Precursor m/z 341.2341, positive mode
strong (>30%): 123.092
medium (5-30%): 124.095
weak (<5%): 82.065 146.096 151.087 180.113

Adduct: [M+H]+
Neutral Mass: 340.2263
Formula: C20H28N4O
Precursor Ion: C20H29N4O+
Fragments: 151.087 C8H11N2O+; 123.092 C7H11N2+
Smiles: Cc1nn(C)c(C)c1CC(=O)NCCCN1CCc2ccccc2C1
Instrument: Bruker timsTOF Pro 2
Collision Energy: 60 eV
Ccs: 186.0
